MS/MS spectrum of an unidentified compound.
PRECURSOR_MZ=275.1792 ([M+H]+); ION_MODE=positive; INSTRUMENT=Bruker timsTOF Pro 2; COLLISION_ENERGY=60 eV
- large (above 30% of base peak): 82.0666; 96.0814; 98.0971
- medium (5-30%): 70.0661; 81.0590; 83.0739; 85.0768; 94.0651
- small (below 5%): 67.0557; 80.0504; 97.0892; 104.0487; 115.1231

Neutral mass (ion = [M+H]+): 275.1792 - 1.0073 = 274.1719 Da.
Accurate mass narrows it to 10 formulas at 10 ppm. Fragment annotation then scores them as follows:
C11H20F2N6 +0.6 ppm, 99%
C13H26N2O2S +1.5 ppm, 99%
C8H21F3N6O -3.5 ppm, 5%
C14H27O3P +7.8 ppm, 2%
C13H23FN2O3 +9.7 ppm, 99%
No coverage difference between C13H26N2O2S and C11H20F2N6 was observed; formula = C13H26N2O2S (+1.5 ppm, RDBE 2).
Explaining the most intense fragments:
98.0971 C6H12N+, loss of C7H15NO2S
96.0814 C6H10N+, loss of C7H17NO2S
82.0666 C5H8N+, loss of C8H19NO2S
81.0590 C5H7N+, loss of C8H20NO2S
70.0661 C4H8N+, loss of C9H19NO2S
Formula C13H26N2O2S - structure O=S(=O)(CC1CCCCC1)NC1CCN(C)CC1.
